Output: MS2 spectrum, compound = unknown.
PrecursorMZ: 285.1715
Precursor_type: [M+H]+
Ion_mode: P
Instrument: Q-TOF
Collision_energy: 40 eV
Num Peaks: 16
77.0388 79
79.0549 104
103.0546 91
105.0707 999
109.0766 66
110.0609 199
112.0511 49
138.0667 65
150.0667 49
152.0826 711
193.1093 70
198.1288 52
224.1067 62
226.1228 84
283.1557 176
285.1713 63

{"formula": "C16H20N4O", "smiles": "C1CN(CCc2ccccc2)CC1c1cc(O)nc(N)n1"}
